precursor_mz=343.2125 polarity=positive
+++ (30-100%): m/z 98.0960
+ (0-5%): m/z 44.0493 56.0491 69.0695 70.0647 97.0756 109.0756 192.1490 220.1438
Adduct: [M+H]+
Neutral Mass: 342.2056
Formula: C19H26N4O2
Fragments: 98.0960 C6H12N+; 97.0756 C5H9N2+
Smiles: CCc1nccn1CC1CCN(C(=O)Nc2ccccc2OC)CC1
Instrument: Orbitrap ID-X
Collision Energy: NCE 60
